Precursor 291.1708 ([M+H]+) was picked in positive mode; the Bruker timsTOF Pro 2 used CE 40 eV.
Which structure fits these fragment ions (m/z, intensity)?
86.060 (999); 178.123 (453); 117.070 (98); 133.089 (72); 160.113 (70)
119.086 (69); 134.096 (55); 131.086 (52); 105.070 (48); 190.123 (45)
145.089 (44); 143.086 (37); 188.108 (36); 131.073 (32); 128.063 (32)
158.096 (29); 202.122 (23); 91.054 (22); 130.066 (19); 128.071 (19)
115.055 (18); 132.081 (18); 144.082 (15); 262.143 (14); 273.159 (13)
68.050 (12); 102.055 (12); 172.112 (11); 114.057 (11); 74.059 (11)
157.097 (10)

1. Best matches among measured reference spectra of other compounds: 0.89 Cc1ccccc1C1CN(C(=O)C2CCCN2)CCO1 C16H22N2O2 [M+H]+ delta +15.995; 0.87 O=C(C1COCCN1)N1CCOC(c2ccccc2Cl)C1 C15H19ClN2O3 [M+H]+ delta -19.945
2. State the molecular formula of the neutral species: C16H22N2O3
3. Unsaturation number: 7
4. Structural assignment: Cc1ccccc1C1CN(C(=O)C2CNCCO2)CCO1
